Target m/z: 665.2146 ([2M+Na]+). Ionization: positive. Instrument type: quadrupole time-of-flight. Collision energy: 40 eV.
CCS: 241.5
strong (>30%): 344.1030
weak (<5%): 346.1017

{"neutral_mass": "321.1123", "formula": "C13H18F3N3OS"}
